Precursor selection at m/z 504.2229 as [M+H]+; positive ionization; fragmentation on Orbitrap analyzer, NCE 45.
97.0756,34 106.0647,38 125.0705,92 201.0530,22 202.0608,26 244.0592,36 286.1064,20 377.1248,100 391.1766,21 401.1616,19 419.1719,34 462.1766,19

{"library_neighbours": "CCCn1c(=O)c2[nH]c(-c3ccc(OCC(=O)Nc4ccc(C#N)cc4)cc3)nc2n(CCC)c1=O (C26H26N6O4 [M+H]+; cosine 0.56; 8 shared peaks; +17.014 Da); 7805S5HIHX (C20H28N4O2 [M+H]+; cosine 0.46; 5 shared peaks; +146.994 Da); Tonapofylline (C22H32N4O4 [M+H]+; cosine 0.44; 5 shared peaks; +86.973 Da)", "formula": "C27H29N5O5", "fragments": "202.0608 C10H8N3O2+, 201.0530 C10H7N3O2+, 106.0647 C7H8N+", "smiles": "CCCn1c(=O)c2[nH]c(-c3ccc(OCC(=O)Nc4ccc(C(C)=O)cc4)cc3)nc2n(CCC)c1=O"}
